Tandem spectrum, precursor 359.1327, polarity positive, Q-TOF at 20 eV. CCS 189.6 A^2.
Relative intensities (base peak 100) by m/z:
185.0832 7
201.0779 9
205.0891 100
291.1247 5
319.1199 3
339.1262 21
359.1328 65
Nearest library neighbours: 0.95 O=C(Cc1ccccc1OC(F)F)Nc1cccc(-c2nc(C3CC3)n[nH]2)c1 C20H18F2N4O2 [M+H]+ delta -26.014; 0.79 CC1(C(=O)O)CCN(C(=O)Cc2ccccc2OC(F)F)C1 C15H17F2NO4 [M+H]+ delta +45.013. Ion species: [M+H]+. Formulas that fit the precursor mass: C18H16F2N4O2 (+3.6 ppm), C13H17ClF2N8 (+6.0 ppm), C14H25Cl2FN2O3 (+7.8 ppm), C21H23FS2 (+8.1 ppm), C10H18N10O3S (-8.3 ppm); 90 CHNOPSFCl formulas within 10 ppm. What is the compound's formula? C18H16F2N4O2. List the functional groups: amide, benzene ring. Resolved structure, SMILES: Cc1nc(-c2cccc(NC(=O)Cc3ccccc3OC(F)F)c2)n[nH]1.
